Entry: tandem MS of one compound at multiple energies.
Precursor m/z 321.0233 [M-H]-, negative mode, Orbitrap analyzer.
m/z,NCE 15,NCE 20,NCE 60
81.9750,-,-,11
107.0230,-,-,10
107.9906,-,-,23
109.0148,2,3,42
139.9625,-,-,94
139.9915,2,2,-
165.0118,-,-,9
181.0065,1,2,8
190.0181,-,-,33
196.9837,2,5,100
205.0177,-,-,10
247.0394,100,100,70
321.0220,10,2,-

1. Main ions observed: 196.9837 C7H5N2OS2-
2. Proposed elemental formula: C11H10N6O2S2
3. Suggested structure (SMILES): Cn1c(SCC(=O)Nc2ncn[nH]2)nc2ccsc2c1=O
